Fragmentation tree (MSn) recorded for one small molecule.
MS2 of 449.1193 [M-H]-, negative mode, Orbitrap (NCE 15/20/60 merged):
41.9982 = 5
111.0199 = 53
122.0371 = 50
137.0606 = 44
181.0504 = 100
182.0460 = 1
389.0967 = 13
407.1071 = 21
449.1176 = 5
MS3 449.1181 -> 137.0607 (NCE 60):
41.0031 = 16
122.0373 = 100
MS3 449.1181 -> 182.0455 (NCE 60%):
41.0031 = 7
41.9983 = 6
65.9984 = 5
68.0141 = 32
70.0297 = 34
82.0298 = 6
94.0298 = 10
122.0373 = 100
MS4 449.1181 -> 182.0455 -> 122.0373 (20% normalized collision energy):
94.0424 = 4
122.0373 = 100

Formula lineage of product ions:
C20H21N2O10- -(C12H12N2O8)-> C8H9O2-
C20H21N2O10- -(C12H13NO6)-> C8H8NO4- -(CH2NO2)-> C7H6O2-
1. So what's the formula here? C20H22N2O10
2. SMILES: COc1cc(O)cc(C)c1C(=O)OC1C(CO)OC(n2ccc(=O)[nH]c2=O)C1OC(C)=O
3. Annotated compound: kipukasin B
4. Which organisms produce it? Aspergillus versicolor
